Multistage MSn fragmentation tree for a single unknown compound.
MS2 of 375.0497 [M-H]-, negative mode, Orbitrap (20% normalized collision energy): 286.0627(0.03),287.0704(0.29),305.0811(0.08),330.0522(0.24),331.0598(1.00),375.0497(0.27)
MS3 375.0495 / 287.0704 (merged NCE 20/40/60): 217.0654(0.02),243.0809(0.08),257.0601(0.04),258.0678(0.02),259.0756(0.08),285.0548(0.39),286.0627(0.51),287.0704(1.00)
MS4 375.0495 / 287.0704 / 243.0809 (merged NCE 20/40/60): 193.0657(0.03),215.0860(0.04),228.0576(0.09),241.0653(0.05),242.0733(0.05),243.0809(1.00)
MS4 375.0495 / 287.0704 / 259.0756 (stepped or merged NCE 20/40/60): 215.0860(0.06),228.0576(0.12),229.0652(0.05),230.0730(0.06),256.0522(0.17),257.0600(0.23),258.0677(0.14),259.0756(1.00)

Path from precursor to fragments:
C21H11O7-, minus C2O4 gives C19H11O3-, minus CO2 gives C18H11O-
C21H11O7-, minus C2O4 gives C19H11O3-, minus CO gives C18H11O2-
1. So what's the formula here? C21H12O7
2. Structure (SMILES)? O=C(O)c1ccc2c(c1)C1(OC2=O)c2ccc(O)cc2Oc2cc(O)ccc21
3. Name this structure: 6-Carboxyfluorescein
